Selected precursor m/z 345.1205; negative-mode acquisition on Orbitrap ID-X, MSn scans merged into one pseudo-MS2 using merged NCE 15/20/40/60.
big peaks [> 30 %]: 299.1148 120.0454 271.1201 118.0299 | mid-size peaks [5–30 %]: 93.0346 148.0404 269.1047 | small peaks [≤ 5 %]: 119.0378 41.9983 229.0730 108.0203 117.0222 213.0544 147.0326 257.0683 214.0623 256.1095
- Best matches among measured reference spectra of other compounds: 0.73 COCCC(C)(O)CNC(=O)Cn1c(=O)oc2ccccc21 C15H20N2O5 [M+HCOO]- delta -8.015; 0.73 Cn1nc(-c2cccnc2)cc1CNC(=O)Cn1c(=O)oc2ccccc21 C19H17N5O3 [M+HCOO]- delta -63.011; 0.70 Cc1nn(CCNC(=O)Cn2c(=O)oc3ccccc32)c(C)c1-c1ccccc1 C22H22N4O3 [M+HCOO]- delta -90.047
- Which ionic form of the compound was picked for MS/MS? [M+HCOO]-
- From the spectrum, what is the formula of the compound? C15H16N4O3
- Translate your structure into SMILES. CC(C)n1cc(NC(=O)c2ccc3c(c2)NC(=O)CO3)cn1
